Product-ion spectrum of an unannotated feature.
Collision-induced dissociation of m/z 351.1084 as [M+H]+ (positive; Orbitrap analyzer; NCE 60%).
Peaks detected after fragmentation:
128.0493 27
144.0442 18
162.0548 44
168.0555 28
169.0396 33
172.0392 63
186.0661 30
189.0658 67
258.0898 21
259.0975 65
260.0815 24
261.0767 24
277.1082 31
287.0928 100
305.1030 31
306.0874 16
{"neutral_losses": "CH2O2 (formic acid (or H2O + CO)) to 305.1030", "formula": "C18H14N4O4", "smiles": "O=C(O)c1cccc(Nc2ccnc(Nc3ccccc3C(=O)O)n2)c1"}
